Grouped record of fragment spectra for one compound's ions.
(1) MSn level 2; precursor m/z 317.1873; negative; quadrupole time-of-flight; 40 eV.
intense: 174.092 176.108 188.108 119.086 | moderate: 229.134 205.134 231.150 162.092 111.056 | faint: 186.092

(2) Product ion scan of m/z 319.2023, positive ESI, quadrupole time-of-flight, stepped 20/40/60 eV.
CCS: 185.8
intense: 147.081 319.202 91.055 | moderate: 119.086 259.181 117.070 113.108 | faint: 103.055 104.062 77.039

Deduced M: 318.1946 from 317.1873 as [M-H]-; 318.1950 from 319.2023 as [M+H]+.
{"formula": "C18H26N2O3", "fragments": "from the [M-H]- precursor, 229.134 C14H17N2O-, 188.108 C12H14NO-, 176.108 C11H14NO-, 174.092 C11H12NO-, 119.086 C9H11-", "smiles": "CC(C)c1cccc(C(=O)N2CCN(C(C)CC(=O)O)CC2)c1"}
